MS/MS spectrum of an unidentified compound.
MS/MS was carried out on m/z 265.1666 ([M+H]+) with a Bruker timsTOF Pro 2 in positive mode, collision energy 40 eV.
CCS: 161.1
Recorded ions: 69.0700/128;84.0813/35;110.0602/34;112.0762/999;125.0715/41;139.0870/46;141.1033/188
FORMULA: C13H20N4O2
GROUPS: lactam; phenol; tertiary amine; pyrazole
SMILES: Cn1nc(O)c2c1CN(CCC1CCNC1=O)CC2
